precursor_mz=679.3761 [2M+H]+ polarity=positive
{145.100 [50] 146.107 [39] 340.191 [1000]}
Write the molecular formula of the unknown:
C21H25NO3
What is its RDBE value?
10
Q: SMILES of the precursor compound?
O=C(NCc1ccc(CCO)cc1)C1CCCOC1c1ccccc1
Which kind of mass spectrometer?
Bruker timsTOF Pro 2
CE:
20 eV
Collision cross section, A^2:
258.3
